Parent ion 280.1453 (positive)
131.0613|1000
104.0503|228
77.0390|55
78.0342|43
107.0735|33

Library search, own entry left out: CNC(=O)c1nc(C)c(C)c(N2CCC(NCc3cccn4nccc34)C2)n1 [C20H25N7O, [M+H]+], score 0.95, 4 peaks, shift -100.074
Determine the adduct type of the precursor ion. [M+H]+
Calc. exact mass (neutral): 279.1372
Which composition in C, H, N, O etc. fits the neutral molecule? C17H17N3O
Ion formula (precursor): C17H18N3O+
Which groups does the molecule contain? amide, benzene ring, pyridine
Which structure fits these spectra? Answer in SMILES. c1[nH]c2ncccc2c1CC(=O)Nc1cc(C)ccc1C
Known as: N-(2,5-dimethylphenyl)-2-{1H-pyrrolo[2,3-b]pyridin-3-yl}acetamide
MS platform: Bruker timsTOF Pro 2
Which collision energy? 60 eV
CCS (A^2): 174.2
